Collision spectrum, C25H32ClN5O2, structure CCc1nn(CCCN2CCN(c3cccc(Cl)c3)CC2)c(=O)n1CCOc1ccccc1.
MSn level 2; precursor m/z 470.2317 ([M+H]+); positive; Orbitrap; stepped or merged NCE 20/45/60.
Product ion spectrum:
>30%: 83.060 [C4H7N2+] 190.087 246.124 [C13H16N3O2+] 274.156 470.232 [C25H33ClN5O2+] | 5-30%: 56.049 [C3H6N+] 126.066 [C5H8N3O+] 140.082 [C6H10N3O+] 153.090 154.098 [C7H12N3O+] 180.113 [C9H14N3O+] 181.121
